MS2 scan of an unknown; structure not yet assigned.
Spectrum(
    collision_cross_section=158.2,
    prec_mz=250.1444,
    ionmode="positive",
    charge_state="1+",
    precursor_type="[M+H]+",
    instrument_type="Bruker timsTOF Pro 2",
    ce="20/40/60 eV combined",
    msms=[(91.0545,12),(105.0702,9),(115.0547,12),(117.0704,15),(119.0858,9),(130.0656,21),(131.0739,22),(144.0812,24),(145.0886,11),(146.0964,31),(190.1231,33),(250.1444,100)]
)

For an [M+H]+ ion, the uncharged species has mass 250.1444 - 1.0073 = 249.1371 Da.
Only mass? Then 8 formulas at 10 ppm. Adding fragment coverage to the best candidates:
C14H19NO3 +2.5 ppm, 89%
C8H20N5O2P +6.7 ppm, 68%
C12H16FN5 -7.4 ppm, 73%
C7H16FN7O2 +8.7 ppm, 83%
C14H19NO3 accounts for the largest share of fragment intensity and is selected (+2.5 ppm, RDBE 6).
Identify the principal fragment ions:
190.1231 C12H16NO+, loss of acetic acid (C2H4O2)
146.0964 C10H12N+, loss of C4H8O3
144.0812 C10H10N+, loss of C4H10O3
131.0739 C9H9N+, loss of C5H11O3
130.0656 C9H8N+, loss of C5H12O3
117.0704 C9H9+, loss of C5H11NO3
115.0547 C9H7+, loss of C5H13NO3
Possible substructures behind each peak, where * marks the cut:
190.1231 *CN1CCOC(c2ccccc2C)C1
117.0704 *CC(*)c1ccccc1C
115.0547 *CC(*)c1ccccc1C
Candidate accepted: Cc1ccccc1C1CN(CCC(=O)O)CCO1, C14H19NO3.
